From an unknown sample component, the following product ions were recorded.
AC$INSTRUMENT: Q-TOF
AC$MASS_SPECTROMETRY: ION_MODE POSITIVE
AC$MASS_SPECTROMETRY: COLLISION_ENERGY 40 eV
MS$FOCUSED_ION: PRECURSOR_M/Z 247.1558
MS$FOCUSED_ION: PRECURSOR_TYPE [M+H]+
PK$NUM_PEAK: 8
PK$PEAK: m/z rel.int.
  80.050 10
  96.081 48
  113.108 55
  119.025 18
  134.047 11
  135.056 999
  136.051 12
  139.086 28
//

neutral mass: 246.1481
precursor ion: C13H19N4O+
fragments: 135.056 C7H7N2O+; 113.108 C6H13N2+; 96.081 C6H10N+
formula: C13H18N4O
smiles: Cc1cc(NC(=O)N2CC3CCC2CN3)ccn1
